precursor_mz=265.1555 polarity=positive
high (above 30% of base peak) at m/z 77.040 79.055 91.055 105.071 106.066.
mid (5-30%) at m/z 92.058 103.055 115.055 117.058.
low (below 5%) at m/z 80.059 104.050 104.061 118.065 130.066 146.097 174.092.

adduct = [M+H]+
formula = C14H20N2O3
diagnostic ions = 91.055 = benzyl/tropylium, 77.040 = phenyl
smiles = COCC1CN(C(=O)C(N)c2ccccc2)CCO1
name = 2-amino-1-[2-(methoxymethyl)morpholin-4-yl]-2-phenylethan-1-one
instrument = Bruker timsTOF Pro 2
collision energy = 60 eV
ccs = 160.6
